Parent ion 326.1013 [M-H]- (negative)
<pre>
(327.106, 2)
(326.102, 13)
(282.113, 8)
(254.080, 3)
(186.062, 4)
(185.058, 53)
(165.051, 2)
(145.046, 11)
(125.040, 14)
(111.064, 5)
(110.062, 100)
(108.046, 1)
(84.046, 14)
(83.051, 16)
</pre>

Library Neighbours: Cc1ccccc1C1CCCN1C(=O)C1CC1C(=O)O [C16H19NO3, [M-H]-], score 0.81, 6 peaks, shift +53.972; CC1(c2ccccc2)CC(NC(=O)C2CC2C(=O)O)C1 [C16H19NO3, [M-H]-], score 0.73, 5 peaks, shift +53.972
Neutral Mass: 327.1082
Candidate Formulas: C16H16F3NO3 (+1.1 ppm), C10H21N3O7S (-4.4 ppm), C9H22ClN7S2 (+5.8 ppm); 54 CHNOPSFCl formulas within 10 ppm
Formula: C16H16F3NO3
Fragments: 185.058 C10H8F3-; 125.040 C10H5-; 110.062 C6H8NO-; 84.046 C4H6NO-; 83.051 C5H7O-
Smiles: O=C(O)C1(C(=O)N2CCC(c3cccc(C(F)(F)F)c3)C2)CC1
Instrument: Bruker timsTOF Pro 2
Collision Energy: 20/40/60 eV combined
Ccs: 175.5
